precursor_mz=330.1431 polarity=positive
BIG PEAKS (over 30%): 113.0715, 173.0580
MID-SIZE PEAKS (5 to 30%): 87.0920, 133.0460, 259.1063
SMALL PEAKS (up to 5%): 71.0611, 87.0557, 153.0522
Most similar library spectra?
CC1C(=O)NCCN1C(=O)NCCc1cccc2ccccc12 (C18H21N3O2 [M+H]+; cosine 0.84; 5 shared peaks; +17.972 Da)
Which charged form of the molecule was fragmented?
[M+H]+
Molecular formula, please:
C15H18F3N3O2
Please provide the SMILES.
O=C(NCc1ccc(C(F)(F)F)cc1C)N1CCNC(=O)C1C
Instrument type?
Bruker timsTOF Pro 2
Which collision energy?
40 eV
Collision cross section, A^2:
177.7
